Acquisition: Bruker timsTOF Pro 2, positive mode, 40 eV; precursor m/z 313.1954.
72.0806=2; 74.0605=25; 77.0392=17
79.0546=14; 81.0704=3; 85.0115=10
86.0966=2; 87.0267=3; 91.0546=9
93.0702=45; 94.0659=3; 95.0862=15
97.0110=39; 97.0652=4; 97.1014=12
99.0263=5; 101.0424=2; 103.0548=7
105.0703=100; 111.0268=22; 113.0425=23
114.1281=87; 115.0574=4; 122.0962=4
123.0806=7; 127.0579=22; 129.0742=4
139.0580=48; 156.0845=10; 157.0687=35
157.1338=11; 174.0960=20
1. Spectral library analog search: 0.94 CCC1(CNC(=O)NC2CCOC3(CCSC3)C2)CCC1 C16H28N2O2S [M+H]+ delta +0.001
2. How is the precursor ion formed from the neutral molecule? [M+H]+
3. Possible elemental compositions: C16H25F5 (+1.5 ppm), C16H28N2O2S (+3.1 ppm), C12H28N2O7 (-4.9 ppm), C21H28S (-9.8 ppm); 23 CHNOPSFCl formulas within 10 ppm
4. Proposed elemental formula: C16H28N2O2S
5. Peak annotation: 139.0580 C8H11S+, 114.1281 C7H16N+, 105.0703 C8H9+, 97.0110 C5H5S+, 93.0702 C7H9+
6. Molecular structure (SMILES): C12(CCSC1)CC(NC(=O)NCC1(CCC)CC1)CCO2
